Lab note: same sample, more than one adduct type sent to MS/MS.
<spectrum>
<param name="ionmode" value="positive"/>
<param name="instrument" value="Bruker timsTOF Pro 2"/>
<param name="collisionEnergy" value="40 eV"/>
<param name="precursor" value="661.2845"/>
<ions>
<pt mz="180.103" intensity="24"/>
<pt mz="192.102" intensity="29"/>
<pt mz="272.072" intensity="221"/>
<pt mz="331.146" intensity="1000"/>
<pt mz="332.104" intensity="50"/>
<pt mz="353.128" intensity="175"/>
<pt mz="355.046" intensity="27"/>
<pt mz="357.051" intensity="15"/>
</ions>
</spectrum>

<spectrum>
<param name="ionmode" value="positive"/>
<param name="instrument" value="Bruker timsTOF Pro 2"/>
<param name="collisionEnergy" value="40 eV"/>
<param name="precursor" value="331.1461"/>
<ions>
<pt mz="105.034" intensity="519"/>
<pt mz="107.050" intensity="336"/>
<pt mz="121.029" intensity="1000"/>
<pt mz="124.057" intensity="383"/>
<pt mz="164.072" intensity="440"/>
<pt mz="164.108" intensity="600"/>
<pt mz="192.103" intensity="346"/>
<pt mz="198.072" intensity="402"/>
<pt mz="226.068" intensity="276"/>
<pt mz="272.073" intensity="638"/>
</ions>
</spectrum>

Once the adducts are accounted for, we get 330.1386 from 661.2845 as [2M+H]+; 330.1388 from 331.1461 as [M+H]+.
FORMULA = C18H19FN2O3
FRAGMENTS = from the [2M+H]+ precursor, 331.146 C18H20FN2O3+, 272.072 C15H11FNO3+
SMILES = CCN(C)C(=O)c1cccc(OCC(=O)Nc2cccc(F)c2)c1
